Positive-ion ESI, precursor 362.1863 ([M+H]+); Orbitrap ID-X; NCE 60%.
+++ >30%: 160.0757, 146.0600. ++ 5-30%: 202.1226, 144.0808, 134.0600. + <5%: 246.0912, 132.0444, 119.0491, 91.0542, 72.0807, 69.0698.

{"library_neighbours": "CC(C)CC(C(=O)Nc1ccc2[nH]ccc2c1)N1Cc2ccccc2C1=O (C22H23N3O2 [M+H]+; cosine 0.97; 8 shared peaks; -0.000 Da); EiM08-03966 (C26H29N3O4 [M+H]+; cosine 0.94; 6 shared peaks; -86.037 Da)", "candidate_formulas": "C22H23N3O2 (0.0 ppm), C15H28F4NO2P (-1.0 ppm), C19H27ClF3N (+1.7 ppm), C17H24ClN7 (+2.4 ppm), C12H29FN3O6P (+3.4 ppm); 26 CHNOPSFCl formulas within 5 ppm", "formula": "C22H23N3O2", "diagnostic_ions": "91.0542 = benzyl/tropylium", "rdbe": "13", "smiles": "CC(C)CC(C(=O)Nc1cccc2[nH]ccc12)N1Cc2ccccc2C1=O"}
